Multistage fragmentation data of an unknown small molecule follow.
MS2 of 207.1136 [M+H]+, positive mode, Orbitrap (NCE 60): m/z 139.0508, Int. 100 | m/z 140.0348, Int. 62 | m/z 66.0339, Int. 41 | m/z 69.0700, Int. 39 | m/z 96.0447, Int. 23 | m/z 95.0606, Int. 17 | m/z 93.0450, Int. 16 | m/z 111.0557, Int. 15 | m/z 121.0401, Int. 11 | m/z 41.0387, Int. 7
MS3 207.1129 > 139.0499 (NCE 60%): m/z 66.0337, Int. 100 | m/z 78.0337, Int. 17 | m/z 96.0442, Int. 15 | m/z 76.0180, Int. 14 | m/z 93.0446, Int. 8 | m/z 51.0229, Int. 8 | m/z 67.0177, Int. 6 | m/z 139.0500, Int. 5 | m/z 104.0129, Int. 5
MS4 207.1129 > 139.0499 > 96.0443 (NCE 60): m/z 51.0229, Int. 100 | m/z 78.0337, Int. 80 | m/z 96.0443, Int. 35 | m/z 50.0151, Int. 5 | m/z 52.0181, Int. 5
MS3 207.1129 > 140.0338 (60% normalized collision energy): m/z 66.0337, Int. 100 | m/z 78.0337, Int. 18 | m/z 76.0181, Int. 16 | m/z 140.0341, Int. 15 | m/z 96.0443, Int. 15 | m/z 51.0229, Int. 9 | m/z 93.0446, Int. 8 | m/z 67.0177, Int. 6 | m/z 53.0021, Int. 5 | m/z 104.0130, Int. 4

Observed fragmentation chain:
C11H15N2O2+ -(C5H8)-> C6H7N2O2+ -(CHNO)-> C5H6NO+
MolecularFormula: C11H14N2O2
Predicted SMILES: O=C(O)c1ccnc(NC2CCCC2)c1
Compound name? 2-(CYCLOPENTYLAMINO)ISONICOTINIC ACID
